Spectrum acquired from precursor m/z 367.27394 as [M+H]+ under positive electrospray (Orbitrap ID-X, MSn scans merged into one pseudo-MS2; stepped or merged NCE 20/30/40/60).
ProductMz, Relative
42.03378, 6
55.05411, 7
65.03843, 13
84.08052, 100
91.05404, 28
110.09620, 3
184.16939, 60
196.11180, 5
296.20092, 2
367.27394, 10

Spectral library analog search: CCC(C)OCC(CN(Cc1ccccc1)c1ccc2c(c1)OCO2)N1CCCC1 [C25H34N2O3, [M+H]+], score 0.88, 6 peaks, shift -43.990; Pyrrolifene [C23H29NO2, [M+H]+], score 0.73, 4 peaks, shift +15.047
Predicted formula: C24H34N2O
Annotate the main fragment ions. 184.16939 C11H22NO+; 91.05404 C7H7+; 84.08052 C5H10N+; 65.03843 C5H5+; 55.05411 C4H7+
RDB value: 9
Into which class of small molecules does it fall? Phenylmethylamines
Resolved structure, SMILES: CC(C)COCC(CN(Cc1ccccc1)c1ccccc1)N1CCCC1
Proposed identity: bepridil
